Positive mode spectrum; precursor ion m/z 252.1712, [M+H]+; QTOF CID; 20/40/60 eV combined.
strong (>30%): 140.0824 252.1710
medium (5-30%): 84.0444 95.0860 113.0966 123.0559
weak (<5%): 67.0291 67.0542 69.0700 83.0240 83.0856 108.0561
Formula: C13H21N3O2
Fragments: 140.0824 C6H10N3O+; 113.0966 C7H13O+; 95.0860 C7H11+
Rdbe: 5
Smiles: COc1cc(C)nc(NC(C)C2CCOCC2)n1
